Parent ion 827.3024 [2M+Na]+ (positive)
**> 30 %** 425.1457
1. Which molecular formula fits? C24H22N2O4
2. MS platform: Bruker timsTOF Pro 2
3. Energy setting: 20 eV
4. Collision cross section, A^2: 282.0
